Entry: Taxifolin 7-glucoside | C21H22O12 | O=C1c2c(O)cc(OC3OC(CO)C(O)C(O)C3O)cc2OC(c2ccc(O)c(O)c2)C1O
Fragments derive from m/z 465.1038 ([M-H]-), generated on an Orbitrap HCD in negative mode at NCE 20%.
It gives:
303.0502 100 C15H11O7-
285.0399 14 C15H9O6-
341.0510 5 C14H13O10-
275.0555 5 C14H11O6-
125.0239 4 C6H5O3-
177.0186 3 C9H5O4-
343.0665 3 C14H15O10-
299.0556 2 C16H11O6-
465.1035 2 C21H21O12-
